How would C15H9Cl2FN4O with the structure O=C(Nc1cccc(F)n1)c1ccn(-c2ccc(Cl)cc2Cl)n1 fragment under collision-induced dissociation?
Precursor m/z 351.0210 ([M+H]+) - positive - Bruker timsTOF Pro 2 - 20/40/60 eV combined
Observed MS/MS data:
{"mzs": [96.0253, 144.9616, 149.0038, 176.0147, 238.9786, 256.9890, 333.0118, 351.0219], "intensities": [6, 3, 2, 32, 100, 4, 7, 7], "annotation": ["C5H3FN+", "", "", "", "C10H5Cl2N2O+", "", "C15H8Cl2FN4+", "C15H10Cl2FN4O+"]}
CCS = 178.3
